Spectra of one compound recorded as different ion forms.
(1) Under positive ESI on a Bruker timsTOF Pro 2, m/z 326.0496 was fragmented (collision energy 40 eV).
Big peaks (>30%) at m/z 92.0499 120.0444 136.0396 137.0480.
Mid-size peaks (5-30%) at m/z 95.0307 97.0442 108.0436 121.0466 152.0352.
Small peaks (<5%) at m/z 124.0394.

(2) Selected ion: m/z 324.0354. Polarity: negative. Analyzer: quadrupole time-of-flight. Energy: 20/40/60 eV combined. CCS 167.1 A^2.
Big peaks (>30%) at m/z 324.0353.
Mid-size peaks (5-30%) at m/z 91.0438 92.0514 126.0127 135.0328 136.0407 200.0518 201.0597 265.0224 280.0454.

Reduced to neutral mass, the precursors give 325.0423 from 326.0496 as [M+H]+; 325.0427 from 324.0354 as [M-H]-.
Molecular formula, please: C14H12FNO5S
Interpreted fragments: from the [M+H]+ precursor, 136.0396 C7H6NO2+; 120.0444 C7H6NO+; 108.0436 C6H6NO+; 95.0307 C6H4F+; 92.0499 C6H6N+
Inferred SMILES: COc1ccc(F)cc1S(=O)(=O)Nc1ccc(C(=O)O)cc1
Chemical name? 4-(5-fluoro-2-methoxybenzenesulfonamido)benzoic acid
